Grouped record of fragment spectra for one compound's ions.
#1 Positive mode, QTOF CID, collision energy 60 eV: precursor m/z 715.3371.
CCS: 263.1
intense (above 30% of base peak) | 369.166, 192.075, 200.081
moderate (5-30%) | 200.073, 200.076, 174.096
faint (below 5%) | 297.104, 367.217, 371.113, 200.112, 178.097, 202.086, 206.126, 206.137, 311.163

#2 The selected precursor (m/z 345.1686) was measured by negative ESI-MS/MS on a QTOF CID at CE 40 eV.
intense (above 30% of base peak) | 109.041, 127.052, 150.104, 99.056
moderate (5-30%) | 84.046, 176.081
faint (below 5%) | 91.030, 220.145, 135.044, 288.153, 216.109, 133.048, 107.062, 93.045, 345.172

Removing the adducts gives 346.1739 from 715.3371 as [2M+Na]+; 346.1759 from 345.1686 as [M-H]-.
{"formula": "C16H22N6O3", "fragments": "from the [2M+Na]+ precursor, 369.166 C16H22N6NaO3+; 200.081 C11H10N3O+; 192.075 C7H11N3NaO2+; 178.097 C9H12N3O+", "smiles": "Cc1noc(C2CC(O)CN2C(=O)Nc2ccc(C(C)(C)C)nn2)n1", "name": "(2R,4S)-N-(6-tert-butylpyridazin-3-yl)-4-hydroxy-2-(3-methyl-1,2,4-oxadiazol-5-yl)pyrrolidine-1-carboxamide"}
